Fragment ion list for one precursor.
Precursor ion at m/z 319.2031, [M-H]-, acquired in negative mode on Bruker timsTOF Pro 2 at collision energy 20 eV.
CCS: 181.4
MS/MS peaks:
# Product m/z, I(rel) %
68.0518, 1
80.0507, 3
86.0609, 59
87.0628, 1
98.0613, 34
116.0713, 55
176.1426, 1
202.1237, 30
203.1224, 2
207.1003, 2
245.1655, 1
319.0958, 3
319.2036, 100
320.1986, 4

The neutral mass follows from [M-H]- as 319.2031 + 1.0073 = 320.2104 Da.
A 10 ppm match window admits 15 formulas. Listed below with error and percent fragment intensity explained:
C18H28N2O3 +1.2 ppm, 97%
C12H29N6O2P +4.4 ppm, 97%
C11H25FN8O2 +6.0 ppm, 97%
C14H24N8O +9.6 ppm, 97%
Both C18H28N2O3 and C14H24N8O account for the product ions equally. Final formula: C18H28N2O3 (+1.2 ppm, RDBE 6).
How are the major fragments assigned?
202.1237 C13H16NO-, loss of C5H11NO2
116.0713 C5H10NO2-, loss of C13H17NO
98.0613 C5H8NO-, loss of C13H19NO2
86.0609 C4H8NO-, loss of C14H19NO2
Substructures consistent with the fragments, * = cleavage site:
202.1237 *C(=O)NC(c1ccc(CC)cc1)C(C)C
116.0713 *N1CCOC(CO)C1
86.0609 *C1CN(*)CCO1
With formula C18H28N2O3, the structure that explains the spectrum is CCc1ccc(C(NC(=O)N2CCOC(CO)C2)C(C)C)cc1.
